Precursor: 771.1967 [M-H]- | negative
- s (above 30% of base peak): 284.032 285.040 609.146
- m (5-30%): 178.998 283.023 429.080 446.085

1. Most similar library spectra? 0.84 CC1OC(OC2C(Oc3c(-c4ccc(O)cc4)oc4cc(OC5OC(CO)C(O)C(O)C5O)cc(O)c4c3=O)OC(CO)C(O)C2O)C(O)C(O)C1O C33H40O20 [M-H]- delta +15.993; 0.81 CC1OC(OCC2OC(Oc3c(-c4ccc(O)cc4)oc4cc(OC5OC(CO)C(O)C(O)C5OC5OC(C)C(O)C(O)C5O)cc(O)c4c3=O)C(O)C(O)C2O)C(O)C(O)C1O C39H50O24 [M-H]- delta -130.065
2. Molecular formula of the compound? C33H40O21
3. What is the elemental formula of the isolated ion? C33H39O21-
4. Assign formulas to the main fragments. 609.146 C27H29O16-; 446.085 C21H18O11-; 285.040 C15H9O6-; 284.032 C15H8O6-; 283.023 C15H7O6-
5. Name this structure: Kaempferol 3-sophoroside-7-glucoside
6. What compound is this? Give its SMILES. O=c1c(OC2OC(CO)C(O)C(O)C2OC2OC(CO)C(O)C(O)C2O)c(-c2ccc(O)cc2)oc2cc(OC3OC(CO)C(O)C(O)C3O)cc(O)c12
7. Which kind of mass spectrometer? Orbitrap ID-X
8. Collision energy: NCE 30
